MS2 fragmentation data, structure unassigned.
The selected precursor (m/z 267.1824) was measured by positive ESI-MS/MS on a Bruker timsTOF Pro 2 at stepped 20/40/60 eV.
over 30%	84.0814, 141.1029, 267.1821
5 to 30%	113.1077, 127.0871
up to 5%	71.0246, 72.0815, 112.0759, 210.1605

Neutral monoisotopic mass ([M+H]+): 267.1824 - 1.0073 = 266.1751 Da
10 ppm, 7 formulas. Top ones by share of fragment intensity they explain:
C10H23FN4O3 -1.1 ppm, 31%
C11H27N2O3P -3.0 ppm, 31%
C13H22N4O2 +3.2 ppm, 98%
C8H23ClN8 +6.4 ppm, 31%
Flag: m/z 210.1605 has no C8H23ClN8-derived formula; C13H22N4O2 gives C11H20N3O+.
Highest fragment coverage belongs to C13H22N4O2, which deviates by +3.2 ppm and has RDBE 5.
Assigned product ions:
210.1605 C11H20N3O+, loss of C2H3NO
141.1029 C7H13N2O+, loss of C6H10N2O
127.0871 C6H11N2O+, loss of C7H12N2O
113.1077 C6H13N2+, loss of C7H10N2O2
84.0814 C5H10N+, loss of C8H13N3O2
72.0815 C4H10N+, loss of C9H13N3O2; valine immonium
Assign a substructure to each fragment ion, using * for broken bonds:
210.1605 *C(NCc1nnc(C(C)(C)C)o1)C(*)(C)C
141.1029 *CNC1C(=O)NCC1(C)C
127.0871 *NC1C(=O)NCC1(C)C
72.0815 *NCC(*)(C)C
Identified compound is 3-{[(5-tert-butyl-1,3,4-oxadiazol-2-yl)methyl]amino}-4,4-dimethylpyrrolidin-2-one; C13H22N4O2; CC(C)(C)c1nnc(CNC2C(=O)NCC2(C)C)o1
